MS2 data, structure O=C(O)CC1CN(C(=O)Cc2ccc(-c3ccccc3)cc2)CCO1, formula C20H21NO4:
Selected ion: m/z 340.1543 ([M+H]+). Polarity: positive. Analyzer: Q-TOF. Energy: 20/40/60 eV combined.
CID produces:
(340.154,25)
(167.086,100)
(165.071,13)
(152.063,12)
(146.082,27)
(128.071,32)
(110.060,3)
(100.076,2)
(86.060,15)
(85.029,3)
CCS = 186.8
